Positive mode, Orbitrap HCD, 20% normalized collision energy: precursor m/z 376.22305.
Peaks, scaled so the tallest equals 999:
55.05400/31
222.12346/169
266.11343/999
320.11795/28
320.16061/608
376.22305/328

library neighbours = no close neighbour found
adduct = [M+H]+
formula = C20H29N3O4
groups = amide; carbamate; pyridine; piperazine
smiles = CC1CN(C(=O)OC(C)(C)C)CCN1C(=O)c1ccnc(OCC2CC2)c1
